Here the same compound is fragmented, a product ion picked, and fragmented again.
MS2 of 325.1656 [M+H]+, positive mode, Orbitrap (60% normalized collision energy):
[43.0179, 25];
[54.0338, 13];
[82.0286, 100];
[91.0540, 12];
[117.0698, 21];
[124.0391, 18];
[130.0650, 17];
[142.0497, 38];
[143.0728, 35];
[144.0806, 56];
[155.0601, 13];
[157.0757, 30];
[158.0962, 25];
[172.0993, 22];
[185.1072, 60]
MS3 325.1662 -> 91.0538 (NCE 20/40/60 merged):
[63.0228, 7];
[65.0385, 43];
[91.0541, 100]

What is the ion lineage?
C18H21N4O2+ -(C11H14N4O2)-> C7H7+
Formula	C18H20N4O2
Smiles	Cc1noc(C)c1C(=O)NCCc1ccc(-c2cnn(C)c2)cc1
Name	3,5-dimethyl-N-{2-[4-(1-methyl-1H-pyrazol-4-yl)phenyl]ethyl}-1,2-oxazole-4-carboxamide
